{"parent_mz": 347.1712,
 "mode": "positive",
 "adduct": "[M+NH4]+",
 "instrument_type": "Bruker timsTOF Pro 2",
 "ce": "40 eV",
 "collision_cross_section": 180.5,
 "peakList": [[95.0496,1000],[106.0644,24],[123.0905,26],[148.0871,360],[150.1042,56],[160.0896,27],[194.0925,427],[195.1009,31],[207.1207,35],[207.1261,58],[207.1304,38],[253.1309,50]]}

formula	C17H19N3O4
groups	amide, benzene ring, imidazole
smiles	Cn1ccnc1C1OCCC1CNC(=O)c1ccc2c(c1)OCO2
name	N-{[(2R,3S)-2-(1-methyl-1H-imidazol-2-yl)oxolan-3-yl]methyl}-1,3-dioxaindane-5-carboxamide
